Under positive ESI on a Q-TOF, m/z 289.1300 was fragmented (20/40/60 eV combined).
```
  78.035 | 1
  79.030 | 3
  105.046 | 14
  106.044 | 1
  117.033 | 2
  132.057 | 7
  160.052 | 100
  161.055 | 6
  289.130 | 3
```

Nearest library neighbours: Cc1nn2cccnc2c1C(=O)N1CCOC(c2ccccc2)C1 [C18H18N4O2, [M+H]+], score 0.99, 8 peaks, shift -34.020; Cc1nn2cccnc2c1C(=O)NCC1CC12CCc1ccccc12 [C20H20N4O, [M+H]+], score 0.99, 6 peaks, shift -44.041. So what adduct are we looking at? [M+H]+. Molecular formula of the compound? C14H16N4O3. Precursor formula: C14H17N4O3+. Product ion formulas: 160.052 C8H6N3O+, 132.057 C7H6N3+. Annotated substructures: carboxylic acid; amide; pyrrolidine; pyrazole; pyrimidine. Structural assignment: Cc1nn2cccnc2c1C(=O)N1CCC(C)(C(=O)O)C1.
